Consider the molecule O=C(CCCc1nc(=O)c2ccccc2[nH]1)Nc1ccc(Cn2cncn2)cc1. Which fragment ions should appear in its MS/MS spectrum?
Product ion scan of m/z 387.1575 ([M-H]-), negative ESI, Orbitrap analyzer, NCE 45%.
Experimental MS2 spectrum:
68.0248 [999], 159.0555 [269], 171.0553 [76], 185.0709 [79], 213.0659 [723]
318.1246 [39]
